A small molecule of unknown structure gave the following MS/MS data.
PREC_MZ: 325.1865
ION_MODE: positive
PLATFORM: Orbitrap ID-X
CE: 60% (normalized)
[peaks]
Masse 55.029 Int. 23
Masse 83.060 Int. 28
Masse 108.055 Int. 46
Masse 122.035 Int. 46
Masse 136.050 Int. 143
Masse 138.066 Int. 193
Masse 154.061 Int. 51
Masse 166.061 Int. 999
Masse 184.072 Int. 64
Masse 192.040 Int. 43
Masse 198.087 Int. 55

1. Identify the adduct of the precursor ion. [M+H]+
2. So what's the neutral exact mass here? 324.1798
3. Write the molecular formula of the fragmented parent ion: C15H25N4O4+
4. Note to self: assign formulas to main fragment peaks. 198.087 C8H12N3O3+; 184.072 C7H10N3O3+; 166.061 C7H8N3O2+; 154.061 C6H8N3O2+; 138.066 C6H8N3O+; 136.050 C6H6N3O+; 122.035 C5H4N3O+; 108.055 C5H6N3+
5. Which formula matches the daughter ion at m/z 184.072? C7H10N3O3+
6. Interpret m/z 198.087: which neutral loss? C7H13NO
7. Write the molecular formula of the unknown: C15H24N4O4
8. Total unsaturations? 6
9. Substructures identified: ester, methoxy, urea, imidazole
10. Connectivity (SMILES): COC(=O)c1c(NC(=O)NCCCC(C)C)nc2n1CCOC2
